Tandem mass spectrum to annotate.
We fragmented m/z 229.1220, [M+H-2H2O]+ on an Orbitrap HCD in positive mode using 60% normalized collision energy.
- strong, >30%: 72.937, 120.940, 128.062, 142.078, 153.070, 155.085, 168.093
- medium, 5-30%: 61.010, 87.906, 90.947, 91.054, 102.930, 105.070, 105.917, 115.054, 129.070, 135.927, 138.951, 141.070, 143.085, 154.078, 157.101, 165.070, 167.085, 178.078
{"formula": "C15H20O4", "smiles": "C=CC1(C)CC(O)C2C(=C)C(=O)OC2C1C(=C)CO", "name": "Dehydromelitensin", "reported_from": "Centaurea aspera, Onopordum myriacanthum, Onopordum corymbosum, Onopordum acaulon, among others"}
